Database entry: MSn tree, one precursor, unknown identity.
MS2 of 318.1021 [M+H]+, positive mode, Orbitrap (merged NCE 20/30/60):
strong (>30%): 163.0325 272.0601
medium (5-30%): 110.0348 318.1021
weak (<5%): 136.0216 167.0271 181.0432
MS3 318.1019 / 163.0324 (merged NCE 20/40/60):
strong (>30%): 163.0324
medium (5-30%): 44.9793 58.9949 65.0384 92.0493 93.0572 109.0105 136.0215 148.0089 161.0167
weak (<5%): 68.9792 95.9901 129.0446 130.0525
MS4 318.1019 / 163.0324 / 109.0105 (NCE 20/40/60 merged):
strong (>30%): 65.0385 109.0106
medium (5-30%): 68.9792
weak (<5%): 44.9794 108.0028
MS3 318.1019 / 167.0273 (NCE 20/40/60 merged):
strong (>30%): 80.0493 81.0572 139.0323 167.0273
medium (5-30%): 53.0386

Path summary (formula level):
C14H16N5O2S+, minus C6H9N3O2 gives C8H7N2S+, minus C2H2N2 gives C6H5S+
Q: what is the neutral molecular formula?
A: C14H15N5O2S
Q: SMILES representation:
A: CCOC(=O)c1cnn(-c2ncnc3sc(C)c(C)c23)c1N
